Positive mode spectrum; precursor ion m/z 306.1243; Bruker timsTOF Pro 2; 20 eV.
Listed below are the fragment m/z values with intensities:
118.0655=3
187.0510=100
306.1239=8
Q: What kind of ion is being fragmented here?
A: [M+H-H2O]+
Q: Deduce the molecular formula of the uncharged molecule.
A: C18H17N3O3
Q: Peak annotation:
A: 187.0510 C10H7N2O2+
Q: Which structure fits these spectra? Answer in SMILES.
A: Cc1nc(-c2cccc(C(=O)NCc3ccccc3CO)c2)no1
